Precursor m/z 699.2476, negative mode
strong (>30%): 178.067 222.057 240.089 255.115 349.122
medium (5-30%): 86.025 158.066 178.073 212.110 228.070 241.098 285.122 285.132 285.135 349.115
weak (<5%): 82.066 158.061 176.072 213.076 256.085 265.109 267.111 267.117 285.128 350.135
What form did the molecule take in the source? [2M-H]-. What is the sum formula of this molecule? C17H19FN2O5. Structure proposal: O=C(O)CC1CN(C(=O)c2cc(N3CCCC3=O)ccc2F)CCO1. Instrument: Bruker timsTOF Pro 2. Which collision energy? 60 eV. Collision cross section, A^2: 242.7.
